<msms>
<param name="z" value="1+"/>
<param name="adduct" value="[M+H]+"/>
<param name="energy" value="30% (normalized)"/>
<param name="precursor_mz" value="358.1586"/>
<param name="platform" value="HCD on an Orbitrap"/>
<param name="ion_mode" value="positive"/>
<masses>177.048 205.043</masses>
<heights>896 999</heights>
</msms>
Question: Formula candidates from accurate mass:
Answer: C10H25FN7O2PS (+0.3 ppm), C19H23N3O2S (+0.6 ppm), C11H19N9O5 (+1.1 ppm), C14H23F4N3OS (+4.3 ppm), C9H24FN9OS2 (-4.5 ppm); 34 CHNOPSFCl formulas within 5 ppm
Question: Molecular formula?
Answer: C19H23N3O2S
Question: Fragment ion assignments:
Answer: 205.043 C10H9N2OS+, 177.048 C9H9N2S+
Question: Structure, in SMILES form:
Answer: COCCn1c(C)cc(C(=O)CSc2nc(C)cc(C)c2C#N)c1C
